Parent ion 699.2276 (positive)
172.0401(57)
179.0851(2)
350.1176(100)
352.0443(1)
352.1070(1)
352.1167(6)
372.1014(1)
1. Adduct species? [2M+H]+
2. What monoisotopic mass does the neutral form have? 349.1096
3. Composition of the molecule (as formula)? C16H19N3O4S
4. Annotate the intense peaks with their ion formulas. 172.0401 C10H6NO2+
5. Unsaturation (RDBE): 9
6. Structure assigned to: N-[1-(2-oxo-1,2-dihydroquinoline-3-carbonyl)piperidin-3-yl]methanesulfonamide
7. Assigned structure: CS(=O)(=O)NC1CCCN(C(=O)c2cc3ccccc3[nH]c2=O)C1
8. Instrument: Bruker timsTOF Pro 2
9. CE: 20/40/60 eV combined
10. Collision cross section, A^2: 245.0
